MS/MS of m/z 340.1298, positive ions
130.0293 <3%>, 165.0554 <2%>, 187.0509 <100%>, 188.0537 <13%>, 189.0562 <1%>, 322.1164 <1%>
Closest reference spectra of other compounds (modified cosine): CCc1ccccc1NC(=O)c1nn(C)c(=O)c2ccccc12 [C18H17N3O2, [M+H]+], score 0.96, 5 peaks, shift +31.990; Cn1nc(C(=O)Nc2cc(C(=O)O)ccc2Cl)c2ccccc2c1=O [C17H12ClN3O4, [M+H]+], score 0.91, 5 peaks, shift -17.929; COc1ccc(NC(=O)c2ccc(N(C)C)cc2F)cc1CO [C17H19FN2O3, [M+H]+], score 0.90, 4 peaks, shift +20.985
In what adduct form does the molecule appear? [M+H]+
Possible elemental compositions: C11H22F4NO4P (+0.8 ppm), C18H17N3O4 (+1.8 ppm), C19H13N7 (-2.1 ppm), C12H19F2N3O6 (-4.9 ppm); 60 CHNOPSFCl formulas within 10 ppm
What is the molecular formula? C18H17N3O4
Note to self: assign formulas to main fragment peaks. 187.0509 C10H7N2O2+
Predicted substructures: amide, alcohol, benzene ring
Any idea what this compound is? N-[4-(2-hydroxyethoxy)phenyl]-2-(3-methyl-1,2,4-oxadiazol-5-yl)benzamide
Candidate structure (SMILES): Cc1noc(-c2ccccc2C(=O)Nc2ccc(OCCO)cc2)n1
Which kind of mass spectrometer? Bruker timsTOF Pro 2
Collision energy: 20 eV
Collision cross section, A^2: 185.5
